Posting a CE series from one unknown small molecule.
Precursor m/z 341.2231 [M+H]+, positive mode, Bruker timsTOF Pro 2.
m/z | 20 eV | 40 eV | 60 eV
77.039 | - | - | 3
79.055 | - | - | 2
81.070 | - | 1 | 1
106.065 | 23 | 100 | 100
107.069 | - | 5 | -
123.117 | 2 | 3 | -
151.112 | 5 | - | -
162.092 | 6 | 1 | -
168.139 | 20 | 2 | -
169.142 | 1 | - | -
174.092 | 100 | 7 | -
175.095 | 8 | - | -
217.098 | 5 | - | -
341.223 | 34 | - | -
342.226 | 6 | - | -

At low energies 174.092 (C11H12NO+) dominates the spectrum; 106.065 (C7H8N+) does so at high energies.
Exercise: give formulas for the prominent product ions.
174.092 C11H12NO+; 168.139 C10H18NO+; 106.065 C7H8N+
What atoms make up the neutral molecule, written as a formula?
C21H28N2O2
Propose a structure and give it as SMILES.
CC(C)=CC1C(C(=O)NCc2ccc(NC(=O)C3CC3)cc2)C1(C)C
